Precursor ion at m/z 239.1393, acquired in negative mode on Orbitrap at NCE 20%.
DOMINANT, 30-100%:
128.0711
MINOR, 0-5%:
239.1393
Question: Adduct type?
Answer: [M-H]-
Question: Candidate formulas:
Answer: C7H21ClN6O (+0.2 ppm), C6H21N6O2P (+0.9 ppm), C10H22F2N2S (-2.5 ppm), C12H20N2O3 (-3.4 ppm), C12H23ClF2 (+3.9 ppm)
Question: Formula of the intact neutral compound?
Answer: C12H20N2O3
Question: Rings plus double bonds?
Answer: 4
Question: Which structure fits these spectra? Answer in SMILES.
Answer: O=C(O)C1CCCN(C(=O)NC2CCCC2)C1
Question: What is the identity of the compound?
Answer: 1-(cyclopentylcarbamoyl)piperidine-3-carboxylic acid
